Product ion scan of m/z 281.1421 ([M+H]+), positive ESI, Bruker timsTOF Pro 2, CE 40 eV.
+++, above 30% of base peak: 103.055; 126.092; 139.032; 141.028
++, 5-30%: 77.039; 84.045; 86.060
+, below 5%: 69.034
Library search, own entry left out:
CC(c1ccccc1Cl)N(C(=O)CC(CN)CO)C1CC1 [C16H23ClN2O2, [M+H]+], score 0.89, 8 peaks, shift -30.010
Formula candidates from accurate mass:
C10H18F2N4O3 (+0.5 ppm), C15H21ClN2O (+2.1 ppm), C10H18F6N2 (-9.3 ppm); 21 CHNOPSFCl formulas within 10 ppm
Give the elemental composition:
C15H21ClN2O
Diagnostic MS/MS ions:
77.039 = phenyl
Putative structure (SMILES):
C1CC1N(C(=O)CCCN)C(C)c1ccccc1Cl
